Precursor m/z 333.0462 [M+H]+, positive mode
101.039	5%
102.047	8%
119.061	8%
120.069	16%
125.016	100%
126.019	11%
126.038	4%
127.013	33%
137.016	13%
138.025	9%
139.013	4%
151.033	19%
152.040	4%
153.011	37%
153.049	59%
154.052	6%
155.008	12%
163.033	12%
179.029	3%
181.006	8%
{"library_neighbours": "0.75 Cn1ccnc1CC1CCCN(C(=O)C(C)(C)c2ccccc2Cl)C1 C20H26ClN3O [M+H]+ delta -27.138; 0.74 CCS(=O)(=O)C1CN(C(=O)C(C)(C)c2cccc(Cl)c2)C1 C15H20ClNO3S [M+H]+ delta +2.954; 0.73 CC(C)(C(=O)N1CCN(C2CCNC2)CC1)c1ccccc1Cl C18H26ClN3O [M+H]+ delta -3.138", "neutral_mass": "332.0386", "candidate_formulas": "C16H13ClN2O2S (+0.9 ppm), C10H15ClF2N2O4S (-6.0 ppm), C11H7F3N4O5 (+6.2 ppm); 107 CHNOPSFCl formulas within 10 ppm", "formula": "C16H13ClN2O2S", "rdbe": "11", "smiles": "Cc1sc(NC(=O)C2Cc3cc(Cl)ccc3O2)c(C#N)c1C", "name": "5-chloro-N-(3-cyano-4,5-dimethylthiophen-2-yl)-2,3-dihydro-1-benzofuran-2-carboxamide", "instrument": "Bruker timsTOF Pro 2", "collision_energy": "40 eV", "ccs": "177.4"}
